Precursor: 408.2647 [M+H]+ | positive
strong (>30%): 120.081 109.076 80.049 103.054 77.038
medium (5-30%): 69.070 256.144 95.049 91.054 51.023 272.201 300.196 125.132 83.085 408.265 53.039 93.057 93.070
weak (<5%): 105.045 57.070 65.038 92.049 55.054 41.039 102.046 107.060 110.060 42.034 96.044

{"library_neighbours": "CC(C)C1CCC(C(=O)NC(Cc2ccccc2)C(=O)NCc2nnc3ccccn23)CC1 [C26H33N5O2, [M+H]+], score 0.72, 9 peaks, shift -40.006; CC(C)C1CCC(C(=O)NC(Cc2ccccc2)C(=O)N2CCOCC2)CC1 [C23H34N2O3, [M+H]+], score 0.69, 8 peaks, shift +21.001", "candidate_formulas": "C16H35FN7O2P (+0.1 ppm), C25H33N3O2 (+0.4 ppm), C20H36F3N3S (-1.9 ppm), C19H39Cl2N5 (-2.0 ppm), C18H30FN9O (+4.1 ppm); 18 CHNOPSFCl formulas within 5 ppm", "formula": "C25H33N3O2", "class": "Carboxylic acids and derivatives", "groups": "amide, benzene ring, pyridine", "smiles": "CC(C)C1CCC(C(=O)NC(Cc2ccccc2)C(=O)NCc2cccnc2)CC1", "name": "trans-N-[(2R)-1-oxo-3-phenyl-1-(pyridin-3-ylmethylamino)propan-2-yl]-4-propan-2-ylcyclohexane-1-carboxamide", "instrument": "Orbitrap ID-X, MSn scans merged into one pseudo-MS2", "collision_energy": "stepped or merged NCE 20/30/40/60"}
